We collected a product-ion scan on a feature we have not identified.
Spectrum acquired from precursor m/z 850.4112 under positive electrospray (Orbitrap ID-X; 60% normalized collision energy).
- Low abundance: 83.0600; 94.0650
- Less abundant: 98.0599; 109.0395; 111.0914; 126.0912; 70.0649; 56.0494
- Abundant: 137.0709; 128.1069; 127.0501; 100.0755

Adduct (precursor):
[M+H]+
Formula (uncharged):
C42H51N13O7
SMILES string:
CCn1nc(C)cc1C(=O)Nc1nc2cc(C(N)=O)cc(OC)c2n1CC=CCn1c(NC(=O)c2cc(C)nn2CC)nc2cc(C(N)=O)cc(OCCCN3CCOCC3)c21
What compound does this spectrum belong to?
diABZI STING agonist-1
